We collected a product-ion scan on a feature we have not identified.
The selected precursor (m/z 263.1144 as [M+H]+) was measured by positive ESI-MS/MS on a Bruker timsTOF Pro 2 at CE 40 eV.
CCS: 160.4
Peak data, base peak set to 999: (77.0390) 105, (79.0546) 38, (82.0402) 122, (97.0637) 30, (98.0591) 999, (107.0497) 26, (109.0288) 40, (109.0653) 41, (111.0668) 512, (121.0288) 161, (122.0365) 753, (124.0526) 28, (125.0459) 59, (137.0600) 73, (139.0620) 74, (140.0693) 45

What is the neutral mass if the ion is [M+H]+? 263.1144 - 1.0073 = 262.1071 Da.
Candidates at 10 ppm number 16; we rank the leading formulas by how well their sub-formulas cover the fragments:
C12H14N4O3 +2.0 ppm, 100%
C7H15ClN8O +5.3 ppm, 100%
C9H15FN4O4 -2.3 ppm, 95%
C10H19N2O4P -4.3 ppm, 95%
Candidate C12H14N4O3 preferred (+2.0 ppm, RDBE 8); candidates such as C7H15ClN8O achieve the same coverage only with more heteroatom kinds.
Interpretation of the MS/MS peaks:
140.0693 C7H10NO2+, loss of C5H5N3O
139.0620 C5H7N4O+, loss of C7H8O2
137.0600 C8H9O2+, loss of C4H6N4O
125.0459 C4H5N4O+, loss of C8H10O2
122.0365 C5H4N3O+, loss of C7H11NO2
121.0288 C7H5O2+, loss of C5H10N4O
111.0668 C4H7N4+, loss of C8H8O3
82.0402 C3H4N3+, loss of C9H11NO3
77.0390 C6H5+, loss of C6H10N4O3; phenyl
Matched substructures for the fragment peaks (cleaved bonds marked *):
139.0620 *CC(=O)Nc1n[nH]c(C)n1
137.0600 *COc1ccccc1OC
125.0459 *C(=O)Nc1n[nH]c(C)n1
121.0288 *Oc1ccccc1OC
Spectrum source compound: COc1ccccc1OCC(=O)Nc1n[nH]c(C)n1, C12H14N4O3.
